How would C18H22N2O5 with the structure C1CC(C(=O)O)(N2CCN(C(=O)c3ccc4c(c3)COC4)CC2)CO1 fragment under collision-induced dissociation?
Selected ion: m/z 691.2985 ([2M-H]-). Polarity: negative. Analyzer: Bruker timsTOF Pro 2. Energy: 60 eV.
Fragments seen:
82.0671 10
94.0665 3
188.0713 7
202.0871 3
216.1033 3
231.1140 5
271.1456 100
283.1461 35
301.1557 3
345.1462 95
Ion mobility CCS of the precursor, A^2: 259.9
